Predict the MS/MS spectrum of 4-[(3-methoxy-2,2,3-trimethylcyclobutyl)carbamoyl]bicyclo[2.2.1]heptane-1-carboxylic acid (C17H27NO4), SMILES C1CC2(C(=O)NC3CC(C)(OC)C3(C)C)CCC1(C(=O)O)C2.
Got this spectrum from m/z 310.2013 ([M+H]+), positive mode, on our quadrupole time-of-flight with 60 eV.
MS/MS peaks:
m/z:65.0397 ab:196 annotation:C5H5+, m/z:67.0550 ab:745 annotation:C5H7+, m/z:69.0705 ab:34 annotation:C5H9+, m/z:77.0394 ab:501 annotation:C6H5+, m/z:79.0545 ab:282 annotation:C6H7+, m/z:80.0626 ab:248 annotation:C6H8+,
m/z:91.0551 ab:337 annotation:C7H7+, m/z:93.0706 ab:896 annotation:C7H9+, m/z:95.0858 ab:999 annotation:C7H11+, m/z:96.0814 ab:25 annotation:C6H10N+, m/z:97.0655 ab:96 annotation:C6H9O+, m/z:121.0647 ab:27 annotation:C8H9O+
CCS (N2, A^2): 181.5
